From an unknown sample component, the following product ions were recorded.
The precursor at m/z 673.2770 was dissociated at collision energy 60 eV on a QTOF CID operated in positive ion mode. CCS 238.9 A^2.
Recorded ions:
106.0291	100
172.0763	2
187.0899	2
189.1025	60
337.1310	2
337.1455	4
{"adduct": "[2M+H]+", "formula": "C17H16N6O2", "smiles": "O=C(c1cccnc1)N1CCCCC1c1nc(-c2ncccn2)no1", "name": "2-{5-[1-(pyridine-3-carbonyl)piperidin-2-yl]-1,2,4-oxadiazol-3-yl}pyrimidine"}
